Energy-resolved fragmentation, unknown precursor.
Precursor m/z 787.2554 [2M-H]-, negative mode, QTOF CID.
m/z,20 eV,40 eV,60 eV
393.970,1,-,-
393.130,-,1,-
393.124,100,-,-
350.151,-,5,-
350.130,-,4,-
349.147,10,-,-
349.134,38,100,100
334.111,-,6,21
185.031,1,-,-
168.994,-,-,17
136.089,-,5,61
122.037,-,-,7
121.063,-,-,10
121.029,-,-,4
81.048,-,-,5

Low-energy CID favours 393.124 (C17H21N4O5S-), whereas high-energy CID favours 349.134 (C16H21N4O3S-).
FRAGMENTS	393.124 C17H21N4O5S-, 349.134 C16H21N4O3S-, 136.089 C7H10N3-
FORMULA	C17H22N4O5S
SMILES	COc1ccc(S(=O)(=O)N2CCCC(c3nncn3C)C2)cc1CC(=O)O
